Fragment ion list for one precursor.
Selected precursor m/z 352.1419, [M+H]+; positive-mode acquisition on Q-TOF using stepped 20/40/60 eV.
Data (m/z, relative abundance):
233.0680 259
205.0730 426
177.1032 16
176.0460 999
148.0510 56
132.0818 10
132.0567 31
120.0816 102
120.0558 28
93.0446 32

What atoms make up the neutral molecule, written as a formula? C18H17N5O3
Elucidated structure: Cn1ncc2c(O)c(C(=O)NCC(=O)N3CCc4ccccc43)cnc21
